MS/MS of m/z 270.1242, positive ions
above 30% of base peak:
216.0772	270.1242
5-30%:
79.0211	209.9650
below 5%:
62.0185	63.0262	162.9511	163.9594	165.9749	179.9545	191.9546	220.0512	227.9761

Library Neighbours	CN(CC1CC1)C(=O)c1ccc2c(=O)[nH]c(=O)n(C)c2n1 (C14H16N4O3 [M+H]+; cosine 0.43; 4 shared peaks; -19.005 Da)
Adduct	[M+H-H2O]+
Candidate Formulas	C10H20F3N3OS (-1.5 ppm), C15H17N3O3 (+1.7 ppm), C12H21ClF3NO (+3.9 ppm), C13H22NO4P (-4.0 ppm), C10H18ClN7O (+4.7 ppm); 14 CHNOPSFCl formulas within 5 ppm
Formula	C15H17N3O3
Rdbe	9
Smiles	O=C(c1cnc2ccccn2c1=O)N(CCO)C1CCC1
Instrument	Orbitrap ID-X
Collision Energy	20% (normalized)
